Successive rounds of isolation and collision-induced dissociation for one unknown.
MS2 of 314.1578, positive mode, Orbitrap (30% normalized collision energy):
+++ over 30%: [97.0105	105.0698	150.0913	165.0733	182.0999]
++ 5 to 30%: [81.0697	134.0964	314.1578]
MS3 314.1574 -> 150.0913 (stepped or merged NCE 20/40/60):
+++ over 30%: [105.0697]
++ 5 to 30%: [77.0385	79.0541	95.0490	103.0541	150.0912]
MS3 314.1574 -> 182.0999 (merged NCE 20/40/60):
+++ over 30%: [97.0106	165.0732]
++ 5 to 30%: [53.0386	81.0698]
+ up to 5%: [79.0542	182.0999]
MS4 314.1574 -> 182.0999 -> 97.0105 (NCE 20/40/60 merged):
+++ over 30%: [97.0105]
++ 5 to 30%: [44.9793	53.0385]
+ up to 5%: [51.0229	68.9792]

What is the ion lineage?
C19H24NOS+ -(C10H12S)-> C9H12NO+
C19H24NOS+ -(C9H8O)-> C10H16NS+ -(C5H11N)-> C5H5S+
1. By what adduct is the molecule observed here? [M+H]+
2. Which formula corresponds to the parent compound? C19H23NOS
3. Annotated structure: Cc1cccc(CC(=O)NCC2(c3ccsc3)CCCC2)c1
